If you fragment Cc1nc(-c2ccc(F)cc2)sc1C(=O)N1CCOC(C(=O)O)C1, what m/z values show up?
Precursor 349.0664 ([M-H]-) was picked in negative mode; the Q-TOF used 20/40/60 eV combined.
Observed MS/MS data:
high [> 30 %]: m/z 70.996,192.029,349.066
mid [5–30 %]: m/z 305.078
low [≤ 5 %]: m/z 98.061,279.063
